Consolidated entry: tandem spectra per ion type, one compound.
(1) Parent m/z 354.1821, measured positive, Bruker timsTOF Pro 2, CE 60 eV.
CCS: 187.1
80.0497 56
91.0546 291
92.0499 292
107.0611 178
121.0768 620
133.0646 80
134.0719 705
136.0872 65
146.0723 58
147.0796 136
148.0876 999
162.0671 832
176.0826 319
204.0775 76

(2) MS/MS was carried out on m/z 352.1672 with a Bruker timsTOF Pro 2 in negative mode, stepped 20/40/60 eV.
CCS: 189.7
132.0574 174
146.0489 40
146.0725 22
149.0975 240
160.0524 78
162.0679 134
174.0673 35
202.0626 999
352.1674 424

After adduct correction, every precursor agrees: 353.1748 from 354.1821 as [M+H]+; 353.1745 from 352.1672 as [M-H]-.
Formula: C20H23N3O3
Fragments: from the [M+H]+ precursor, 176.0826 C9H10N3O+, 162.0671 C8H8N3O+, 148.0876 C8H10N3+, 134.0719 C7H8N3+, 121.0768 C7H9N2+
Smiles: c1(C(C)CC)ccccc1OCC(=O)N1CC(=O)Nc2c(C)ccnc21
